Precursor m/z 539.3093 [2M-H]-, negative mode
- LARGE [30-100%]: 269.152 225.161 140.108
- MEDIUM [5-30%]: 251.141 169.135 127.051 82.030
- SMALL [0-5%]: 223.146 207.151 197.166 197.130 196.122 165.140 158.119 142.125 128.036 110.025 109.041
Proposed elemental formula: C13H22N2O4
Which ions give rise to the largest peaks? 269.152 C13H21N2O4-, 225.161 C12H21N2O2-, 140.108 C8H14NO-
functional_groups: carboxylic acid; amide; lactam
Resolved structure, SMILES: CC(C)CC(CNC(=O)C1CCC(=O)N1)CC(=O)O
Instrument: Bruker timsTOF Pro 2
Collision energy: 60 eV
CCS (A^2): 231.7
